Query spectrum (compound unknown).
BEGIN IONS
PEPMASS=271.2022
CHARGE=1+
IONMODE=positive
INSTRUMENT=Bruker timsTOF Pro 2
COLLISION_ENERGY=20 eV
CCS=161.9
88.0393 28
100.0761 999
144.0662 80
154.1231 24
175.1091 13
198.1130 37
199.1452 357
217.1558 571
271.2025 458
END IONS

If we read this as [M+H]+, the neutral should be 271.2022 - 1.0073 = 270.1949 Da.
Neutral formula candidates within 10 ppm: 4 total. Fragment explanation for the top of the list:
C14H26N2O3 +2.1 ppm, 100%
C12H23FN6 -7.0 ppm, 0%
C7H23FN8O2 +7.9 ppm, 0%
C14H26F4 -7.9 ppm, 0%
m/z 100.0761 -> C5H10NO+ (from C14H26N2O3); no match within C14H26F4.
Formula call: C14H26N2O3 | +2.1 ppm | RDBE 3
Given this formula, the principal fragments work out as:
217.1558 C10H21N2O3+, loss of C4H6
199.1452 C10H19N2O2+, loss of C4H8O
198.1130 C10H16NO3+, loss of C4H11N
144.0662 C6H10NO3+, loss of C8H17N
100.0761 C5H10NO+, loss of C9H17NO2; methylene-morpholinium
Bond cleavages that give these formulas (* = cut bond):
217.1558 *OCC1CN(C(=O)N(C)C(C)C)CCO1
199.1452 *CC1CN(C(=O)N(C)C(C)C)CCO1
198.1130 *C(=O)N1CCOC(COCC2CC2)C1
144.0662 *OCC1CN(C(*)=O)CCO1
Identified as CC(C)N(C)C(=O)N1CCOC(COCC2CC2)C1 (molecular formula C14H26N2O3).
